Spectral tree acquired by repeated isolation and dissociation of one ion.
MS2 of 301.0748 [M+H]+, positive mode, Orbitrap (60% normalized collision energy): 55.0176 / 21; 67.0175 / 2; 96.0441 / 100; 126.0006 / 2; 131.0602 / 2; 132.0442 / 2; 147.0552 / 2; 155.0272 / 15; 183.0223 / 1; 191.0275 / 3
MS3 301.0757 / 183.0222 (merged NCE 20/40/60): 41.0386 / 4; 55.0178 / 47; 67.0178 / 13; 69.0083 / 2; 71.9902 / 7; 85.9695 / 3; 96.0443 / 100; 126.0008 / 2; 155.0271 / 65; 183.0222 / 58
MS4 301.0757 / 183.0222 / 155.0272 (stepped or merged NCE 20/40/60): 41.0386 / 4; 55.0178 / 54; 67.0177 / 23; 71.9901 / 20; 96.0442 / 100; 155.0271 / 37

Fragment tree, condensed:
C14H13N4O2S+, minus C7H6N2 gives C7H7N2O2S+, minus CO gives C6H7N2OS+
Molecular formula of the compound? C14H12N4O2S
Annotated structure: Cc1cc(=O)nc(SCC(=O)Nc2ccccc2C#N)[nH]1
